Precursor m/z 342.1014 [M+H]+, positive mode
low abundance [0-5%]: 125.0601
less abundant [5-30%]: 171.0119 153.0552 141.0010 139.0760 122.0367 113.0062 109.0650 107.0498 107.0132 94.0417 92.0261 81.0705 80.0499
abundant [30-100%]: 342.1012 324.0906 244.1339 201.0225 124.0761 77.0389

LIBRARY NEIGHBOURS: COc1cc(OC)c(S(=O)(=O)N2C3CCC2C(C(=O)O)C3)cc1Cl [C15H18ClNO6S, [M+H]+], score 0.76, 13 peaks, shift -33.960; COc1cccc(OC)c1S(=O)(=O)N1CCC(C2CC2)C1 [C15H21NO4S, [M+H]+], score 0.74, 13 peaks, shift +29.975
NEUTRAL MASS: 341.0933
CANDIDATE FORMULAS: C10H14F3N5O5 (-1.7 ppm), C15H19NO6S (+2.4 ppm), C13H13F6N3O (-6.3 ppm), C12H16F4N3O2P (+7.3 ppm); 77 CHNOPSFCl formulas within 10 ppm
FORMULA: C15H19NO6S
NEUTRAL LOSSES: H2O (water) to 324.0906
SMILES: COc1cccc(OC)c1S(=O)(=O)N1C2CCC1C(C(=O)O)C2
INSTRUMENT: Bruker timsTOF Pro 2
COLLISION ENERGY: 20/40/60 eV combined
CCS: 167.5
